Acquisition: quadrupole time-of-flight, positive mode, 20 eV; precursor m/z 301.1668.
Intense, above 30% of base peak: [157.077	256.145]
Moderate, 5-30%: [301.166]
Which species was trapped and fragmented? [M+H]+
Neutral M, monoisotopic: 300.1586
Formula: C16H20N4O2
Q: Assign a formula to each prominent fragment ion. 256.145 C15H18N3O+; 157.077 C10H9N2+
Identify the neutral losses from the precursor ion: CH3NO (formamide (or NH3 + CO)) to 256.145
Candidate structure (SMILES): CC1OCCN(Cc2ccn(-c3ccccc3)n2)C1C(N)=O
